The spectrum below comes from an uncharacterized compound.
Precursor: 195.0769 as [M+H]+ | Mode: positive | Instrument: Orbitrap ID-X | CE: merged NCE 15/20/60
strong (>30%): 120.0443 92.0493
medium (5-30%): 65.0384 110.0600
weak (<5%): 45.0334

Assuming [M+H]+, subtracting the adduct gives 195.0769 - 1.0073 = 194.0696 Da for the neutral.
Searched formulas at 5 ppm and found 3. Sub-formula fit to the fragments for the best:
C9H10N2O3 +2.5 ppm, 100%
C6H11FN2O4 -3.4 ppm, 1%
C7H12F2N2S +3.6 ppm, 14%
Since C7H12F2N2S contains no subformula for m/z 120.0443, and C9H10N2O3 yields C7H6NO+, the latter is preferred.
Of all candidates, C9H10N2O3 explains the product ions best (+2.5 ppm, RDBE 6).
Annotated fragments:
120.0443 C7H6NO+, loss of glycine (C2H5NO2)
92.0493 C6H6N+, loss of C3H5NO3
Fragment-to-structure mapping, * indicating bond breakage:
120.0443 *C(=O)c1ccc(N)cc1
92.0493 *c1ccc(N)cc1
Biosynthetic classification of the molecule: Amino acids and Peptides / Small peptides
Biological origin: Daphnia magna
Identification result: 4-Aminohippuric acid (C9H10N2O3) with SMILES Nc1ccc(C(=O)NCC(=O)O)cc1.
